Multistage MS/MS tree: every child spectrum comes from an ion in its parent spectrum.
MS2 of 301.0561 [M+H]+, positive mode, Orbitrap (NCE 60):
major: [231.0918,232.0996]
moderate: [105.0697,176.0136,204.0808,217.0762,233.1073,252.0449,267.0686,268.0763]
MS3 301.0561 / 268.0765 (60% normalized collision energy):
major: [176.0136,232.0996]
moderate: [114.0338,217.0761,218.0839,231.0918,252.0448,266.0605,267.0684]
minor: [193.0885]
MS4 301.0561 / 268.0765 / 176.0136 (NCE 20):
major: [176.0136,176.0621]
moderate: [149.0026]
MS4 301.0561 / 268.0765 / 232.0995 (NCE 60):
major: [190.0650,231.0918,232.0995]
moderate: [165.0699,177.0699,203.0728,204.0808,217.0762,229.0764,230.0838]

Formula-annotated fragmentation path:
C16H14ClN2S+, minus HS gives C16H13ClN2+, minus ClH gives C16H12N2+
- Predicted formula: C16H13ClN2S
- In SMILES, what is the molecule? Cc1ccccc1C1=NCC(=S)Nc2ccc(Cl)cc21
